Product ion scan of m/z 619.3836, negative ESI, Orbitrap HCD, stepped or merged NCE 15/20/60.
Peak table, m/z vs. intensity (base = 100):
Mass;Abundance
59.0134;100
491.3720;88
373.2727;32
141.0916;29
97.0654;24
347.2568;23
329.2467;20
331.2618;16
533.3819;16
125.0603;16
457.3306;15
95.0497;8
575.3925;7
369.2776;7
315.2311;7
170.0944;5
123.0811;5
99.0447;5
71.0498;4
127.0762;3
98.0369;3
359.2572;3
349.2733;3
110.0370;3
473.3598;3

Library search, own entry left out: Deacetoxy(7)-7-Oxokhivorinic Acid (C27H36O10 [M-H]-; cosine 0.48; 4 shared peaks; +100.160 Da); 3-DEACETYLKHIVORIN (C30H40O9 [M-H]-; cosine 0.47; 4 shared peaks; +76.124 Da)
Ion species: [M-H]-
Formulas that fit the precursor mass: C31H55ClF6N2O (+0.3 ppm), C30H60Cl2F2N2O4 (+1.7 ppm), C35H56O9 (-2.5 ppm), C32H59ClFN2O4P (+3.8 ppm), C27H54FN8O5P (-4.8 ppm); 132 CHNOPSFCl formulas within 5 ppm
Empirical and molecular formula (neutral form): C35H56O9
For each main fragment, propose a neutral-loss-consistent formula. 491.3720 C30H51O5-, 373.2727 C24H37O3-, 141.0916 C8H13O2-, 97.0654 C6H9O-, 59.0134 C2H3O2-
Can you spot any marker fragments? 59.0134 = acetate or sugar cross-ring ion
Pathway/superclass/class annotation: Terpenoids / Triterpenoids / Dammarane and Protostane triterpenoids
Molecular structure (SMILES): C=C(C)C(O)CCC(C)(O)C1(O)CCC2(C)C1C(OC(C)=O)CC1C3(C)CCC(OC(=O)CC(=O)O)C(C)(C)C3CCC12C
Which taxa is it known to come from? Betula pendula
